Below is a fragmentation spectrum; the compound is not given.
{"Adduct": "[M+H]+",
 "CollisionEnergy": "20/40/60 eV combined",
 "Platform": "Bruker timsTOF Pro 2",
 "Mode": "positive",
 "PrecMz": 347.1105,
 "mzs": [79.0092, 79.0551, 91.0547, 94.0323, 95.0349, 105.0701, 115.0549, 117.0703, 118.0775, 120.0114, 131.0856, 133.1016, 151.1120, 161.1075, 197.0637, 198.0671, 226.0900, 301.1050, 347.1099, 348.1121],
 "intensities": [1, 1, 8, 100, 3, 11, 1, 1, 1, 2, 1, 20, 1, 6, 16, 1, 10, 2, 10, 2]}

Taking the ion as [M+H]+, the neutral mass is 347.1105 - 1.0073 = 346.1032 Da.
formula_candidates=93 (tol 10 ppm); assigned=C14H22N2O4S2; error=+3.2 ppm; rdbe=5
Explained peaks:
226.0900 C11H16NO2S+, loss of C3H7NO2S
197.0637 C10H13O2S+, loss of C4H10N2O2S
133.1016 C10H13+, loss of C4H10N2O4S2
94.0323 C2H8NOS+, loss of C12H15NO3S
Spectrum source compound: CC(C)(C)c1ccc(S(=O)(=O)NCC(=O)N=S(C)(C)=O)cc1, C14H22N2O4S2.
